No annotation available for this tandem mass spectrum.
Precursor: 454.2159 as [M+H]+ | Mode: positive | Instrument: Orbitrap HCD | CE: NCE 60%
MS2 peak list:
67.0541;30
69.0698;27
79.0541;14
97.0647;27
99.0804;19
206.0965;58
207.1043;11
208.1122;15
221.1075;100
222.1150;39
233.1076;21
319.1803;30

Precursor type [M+H]+; M(neutral) = 454.2159 - 1.0073 = 453.2086 Da.
Elemental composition C25H31N3O3S (0.0 ppm, RDBE 12), picked from 76 formulas within 5 ppm.
Explained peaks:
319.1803 C21H23N2O+, loss of C4H9NO2S
233.1076 C16H13N2+, loss of C9H19NO3S
221.1075 C15H13N2+, loss of C10H19NO3S
208.1122 C15H14N+, loss of C10H18N2O3S
206.0965 C15H12N+, loss of C10H20N2O3S
99.0804 C6H11O+, loss of C19H21N3O2S
97.0647 C6H9O+, loss of C19H23N3O2S
69.0698 C5H9+, loss of C20H23N3O3S
67.0541 C5H7+, loss of C20H25N3O3S
Here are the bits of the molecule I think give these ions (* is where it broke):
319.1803 *Cc1cc(NCC2CCOCC2)c2[nH]c(-c3ccccc3)cc2c1
233.1076 *CNc1cc(C*)cc2cc(-c3ccccc3)[nH]c12
208.1122 *Cc1cc(*)c2[nH]c(-c3ccccc3)cc2c1
206.0965 *Cc1cc(*)c2[nH]c(-c3ccccc3)cc2c1
Record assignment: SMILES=O=S1(=O)CCN(Cc2cc(NCC3CCOCC3)c3[nH]c(-c4ccccc4)cc3c2)CC1; formula=C25H31N3O3S
